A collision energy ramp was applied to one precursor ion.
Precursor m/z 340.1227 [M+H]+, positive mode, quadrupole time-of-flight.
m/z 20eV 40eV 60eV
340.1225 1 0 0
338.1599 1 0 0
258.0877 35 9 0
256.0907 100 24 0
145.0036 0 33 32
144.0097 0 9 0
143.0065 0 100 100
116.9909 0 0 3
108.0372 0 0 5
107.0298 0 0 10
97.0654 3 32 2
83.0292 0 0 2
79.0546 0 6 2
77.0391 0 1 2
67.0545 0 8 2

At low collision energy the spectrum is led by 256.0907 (C13H16ClFNO+); at high energy, 143.0065 (C7H5ClF+) takes over.
FRAGMENTS	256.0907 C13H16ClFNO+; 143.0065 C7H5ClF+; 97.0654 C6H9O+
FORMULA	C16H19ClFN3O2
SMILES	C1CC(C(NCc2cc(Cl)ccc2F)c2nc(C)no2)CCO1
